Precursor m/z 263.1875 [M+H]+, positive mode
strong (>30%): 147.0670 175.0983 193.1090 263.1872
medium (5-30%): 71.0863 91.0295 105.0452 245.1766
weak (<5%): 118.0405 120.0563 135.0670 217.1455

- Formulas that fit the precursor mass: C14H22N4O (+3.3 ppm), C13H27ClN2O (-3.7 ppm), C14H30S2 (+5.1 ppm); 8 CHNOPSFCl formulas within 10 ppm
- Formula: C14H22N4O
- Key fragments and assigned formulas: 245.1766 C14H21N4+; 193.1090 C9H13N4O+; 175.0983 C9H11N4+; 147.0670 C7H7N4+; 135.0670 C6H7N4+; 120.0563 C6H6N3+; 91.0295 C5H3N2+; 71.0863 C5H11+
- What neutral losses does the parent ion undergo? H2O (water) to 245.1766
- Structure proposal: Cc1cc(C#N)nc(N(CCCO)CC(C)(C)C)n1
- MS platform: Bruker timsTOF Pro 2
- Which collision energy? 20/40/60 eV combined
- CCS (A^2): 164.0
